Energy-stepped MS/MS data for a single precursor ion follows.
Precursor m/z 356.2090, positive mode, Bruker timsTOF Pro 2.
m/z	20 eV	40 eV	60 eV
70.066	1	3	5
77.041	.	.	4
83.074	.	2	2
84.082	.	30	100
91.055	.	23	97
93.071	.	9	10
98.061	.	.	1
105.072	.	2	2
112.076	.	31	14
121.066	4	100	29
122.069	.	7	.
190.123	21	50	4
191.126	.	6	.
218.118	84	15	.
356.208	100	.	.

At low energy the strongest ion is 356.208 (C19H26N5O2+), but at high energy 84.082 (C5H10N+) outgrows it.
ADDUCT	[M+H]+
FRAGMENTS	218.118 C13H16NO2+; 190.123 C12H16NO+; 121.066 C8H9O+; 112.076 C6H10NO+; 91.055 C7H7+; 84.082 C5H10N+
FORMULA	C19H25N5O2
SMILES	O=C(COc1ccccc1CNC1CCc2ncnn2C1)N1CCCC1
NAME	1-(pyrrolidin-1-yl)-2-{2-[({5H,6H,7H,8H-[1,2,4]triazolo[1,5-a]pyridin-6-yl}amino)methyl]phenoxy}ethan-1-one
